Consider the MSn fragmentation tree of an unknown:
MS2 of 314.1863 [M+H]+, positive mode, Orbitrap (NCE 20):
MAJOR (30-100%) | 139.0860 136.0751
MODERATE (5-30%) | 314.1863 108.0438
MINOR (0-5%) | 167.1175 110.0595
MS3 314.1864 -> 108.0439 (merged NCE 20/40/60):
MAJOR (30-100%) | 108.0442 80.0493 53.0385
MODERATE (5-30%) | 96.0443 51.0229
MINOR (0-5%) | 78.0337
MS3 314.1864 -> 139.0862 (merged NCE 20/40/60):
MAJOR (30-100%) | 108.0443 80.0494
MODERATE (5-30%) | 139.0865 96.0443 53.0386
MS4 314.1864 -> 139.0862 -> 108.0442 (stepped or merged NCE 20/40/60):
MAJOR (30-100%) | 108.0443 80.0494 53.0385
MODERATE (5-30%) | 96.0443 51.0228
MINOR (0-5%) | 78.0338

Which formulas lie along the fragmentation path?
C18H24N3O2+ -(C12H18N2O)-> C6H6NO+
C18H24N3O2+ -(C11H13NO)-> C7H11N2O+ -(CH5N)-> C6H6NO+
Deduce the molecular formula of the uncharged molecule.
C18H23N3O2
Putative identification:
3-[(2-ETHOXYPYRIDIN-3-YL)METHYL]-3-METHYL-1-(2-PHENYLETHYL)UREA
In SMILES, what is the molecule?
CCOc1ncccc1CN(C)C(=O)NCCc1ccccc1
